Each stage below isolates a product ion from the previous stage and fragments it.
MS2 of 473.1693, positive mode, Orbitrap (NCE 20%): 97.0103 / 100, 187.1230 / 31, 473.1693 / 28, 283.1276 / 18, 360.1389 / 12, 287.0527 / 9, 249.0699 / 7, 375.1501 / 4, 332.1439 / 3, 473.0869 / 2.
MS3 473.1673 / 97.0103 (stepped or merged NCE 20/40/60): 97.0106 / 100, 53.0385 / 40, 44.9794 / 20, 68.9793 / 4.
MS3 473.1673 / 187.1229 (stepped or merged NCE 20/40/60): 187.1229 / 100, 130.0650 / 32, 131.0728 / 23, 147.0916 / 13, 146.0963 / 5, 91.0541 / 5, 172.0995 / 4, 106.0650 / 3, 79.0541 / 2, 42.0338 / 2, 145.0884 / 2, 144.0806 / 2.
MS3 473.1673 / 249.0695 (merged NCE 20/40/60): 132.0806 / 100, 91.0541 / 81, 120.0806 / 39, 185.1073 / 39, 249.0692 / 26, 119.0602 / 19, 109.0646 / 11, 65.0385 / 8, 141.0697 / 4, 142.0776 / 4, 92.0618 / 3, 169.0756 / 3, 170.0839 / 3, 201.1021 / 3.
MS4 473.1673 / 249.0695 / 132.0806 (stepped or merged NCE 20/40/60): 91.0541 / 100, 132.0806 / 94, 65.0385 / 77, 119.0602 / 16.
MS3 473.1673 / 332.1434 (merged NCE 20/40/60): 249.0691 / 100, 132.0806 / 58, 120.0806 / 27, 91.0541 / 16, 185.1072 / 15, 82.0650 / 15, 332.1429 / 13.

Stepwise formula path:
C23H29N4O3S2+, minus C18H24N4O3S gives C5H5S+
C23H29N4O3S2+, minus C11H14N2O3S2 gives C12H15N2+
C23H29N4O3S2+, minus C11H16N2OS gives C12H13N2O2S+
C23H29N4O3S2+, minus C6H7NOS gives C17H22N3O2S+
adduct	[M+H]+
formula	C23H28N4O3S2
smiles	Cc1ccc(-n2nc(C)c(S(=O)(=O)N3CCC(C(=O)NCc4cccs4)CC3)c2C)cc1
